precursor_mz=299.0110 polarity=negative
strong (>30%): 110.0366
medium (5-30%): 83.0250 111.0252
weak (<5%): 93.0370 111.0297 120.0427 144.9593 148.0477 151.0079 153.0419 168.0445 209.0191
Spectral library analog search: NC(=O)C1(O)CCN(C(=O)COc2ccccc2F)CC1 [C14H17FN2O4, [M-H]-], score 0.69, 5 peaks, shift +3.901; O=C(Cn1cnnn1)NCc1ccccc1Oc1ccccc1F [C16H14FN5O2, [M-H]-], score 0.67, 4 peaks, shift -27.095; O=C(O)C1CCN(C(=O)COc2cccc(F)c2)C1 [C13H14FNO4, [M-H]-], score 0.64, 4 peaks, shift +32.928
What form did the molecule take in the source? [M-H]-
Suggest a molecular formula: C11H10Cl2N4O2
Formula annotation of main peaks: 110.0366 C4H4N3O-; 83.0250 C3H3N2O-
Translate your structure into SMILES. Nc1nnc(CCNC(=O)c2cc(Cl)ccc2Cl)o1
Instrument: Bruker timsTOF Pro 2
CE: 40 eV
Collision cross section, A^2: 167.2
